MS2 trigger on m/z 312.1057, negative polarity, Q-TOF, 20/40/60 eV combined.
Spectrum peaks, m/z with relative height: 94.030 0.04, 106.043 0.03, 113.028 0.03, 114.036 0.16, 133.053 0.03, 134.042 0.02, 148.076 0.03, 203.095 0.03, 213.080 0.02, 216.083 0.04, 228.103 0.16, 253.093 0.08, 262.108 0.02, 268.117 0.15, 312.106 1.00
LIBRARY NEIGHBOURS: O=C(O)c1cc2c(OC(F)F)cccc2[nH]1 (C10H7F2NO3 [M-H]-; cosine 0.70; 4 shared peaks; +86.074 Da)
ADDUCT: [M-H]-
FORMULA: C15H17F2NO4
FRAGMENTS: 268.117 C14H16F2NO2-, 228.103 C14H14NO2-, 114.036 C5H5FNO-
SMILES: COc1cc(C(=O)O)ccc1CCNC(=O)C1(C)CC1(F)F
